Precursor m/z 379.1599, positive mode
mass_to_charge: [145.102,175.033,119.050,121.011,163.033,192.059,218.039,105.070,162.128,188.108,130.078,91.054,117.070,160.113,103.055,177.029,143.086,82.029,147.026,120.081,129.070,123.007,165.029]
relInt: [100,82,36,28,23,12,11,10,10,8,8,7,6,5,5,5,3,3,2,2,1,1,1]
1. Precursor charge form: [M+H]+
2. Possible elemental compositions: C21H22N4OS (+3.2 ppm), C10H22ClF3N8O2 (+5.3 ppm), C23H23ClN2O (+7.2 ppm); 103 CHNOPSFCl formulas within 10 ppm
3. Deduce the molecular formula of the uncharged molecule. C21H22N4OS
4. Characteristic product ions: 91.054 = benzyl/tropylium
5. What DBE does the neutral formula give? 13
6. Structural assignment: Cc1cccc(C2CCCN2C(=O)NCc2nnc(-c3ccccc3)s2)c1
7. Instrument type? Bruker timsTOF Pro 2
8. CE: 40 eV
9. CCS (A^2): 195.2
